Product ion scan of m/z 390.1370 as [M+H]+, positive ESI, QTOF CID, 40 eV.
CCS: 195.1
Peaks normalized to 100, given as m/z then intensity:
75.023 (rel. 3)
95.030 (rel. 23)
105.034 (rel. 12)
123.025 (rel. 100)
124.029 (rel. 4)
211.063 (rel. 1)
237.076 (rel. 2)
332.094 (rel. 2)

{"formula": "C21H16FN5O2", "fragments": "123.025 C7H4FO+; 95.030 C6H4F+", "smiles": "COCCn1c(NC(=O)c2ccc(F)cc2)c(C#N)c2nc3ccccc3nc21"}
